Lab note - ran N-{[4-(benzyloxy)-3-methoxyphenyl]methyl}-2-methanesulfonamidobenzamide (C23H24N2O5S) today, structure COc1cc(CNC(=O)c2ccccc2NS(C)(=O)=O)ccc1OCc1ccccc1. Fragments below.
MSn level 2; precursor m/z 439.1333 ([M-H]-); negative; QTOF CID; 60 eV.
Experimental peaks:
> 254.0706 999
> 135.0327 720
> 134.0251 560
> 253.0625 427
> 150.0562 264 C8H8NO2-
> 133.0171 244
> 148.0407 124 C8H6NO2-
> 225.0681 123
